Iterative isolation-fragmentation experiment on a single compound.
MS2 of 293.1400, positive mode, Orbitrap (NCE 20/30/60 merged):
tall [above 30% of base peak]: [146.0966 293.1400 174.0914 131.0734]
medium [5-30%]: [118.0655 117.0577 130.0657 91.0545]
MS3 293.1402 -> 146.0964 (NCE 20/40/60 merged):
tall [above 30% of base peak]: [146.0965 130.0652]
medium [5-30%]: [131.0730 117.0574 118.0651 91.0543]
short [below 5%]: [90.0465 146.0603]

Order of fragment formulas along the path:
C17H17N4O+ -(C7H5N3O)-> C10H12N+
1. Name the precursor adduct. [M+H]+
2. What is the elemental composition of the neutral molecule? C17H16N4O
3. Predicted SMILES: CC1Cc2ccccc2N1C(=O)Cn1nnc2ccccc21
